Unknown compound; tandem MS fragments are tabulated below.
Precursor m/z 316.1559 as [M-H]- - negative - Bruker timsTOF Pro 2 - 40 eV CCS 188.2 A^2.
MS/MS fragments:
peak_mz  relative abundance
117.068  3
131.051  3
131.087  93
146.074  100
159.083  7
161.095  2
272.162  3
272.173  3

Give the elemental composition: C18H23NO4
SMILES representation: COc1cc(C2(C(=O)N3CCCC(C(=O)O)C3)CC2)ccc1C
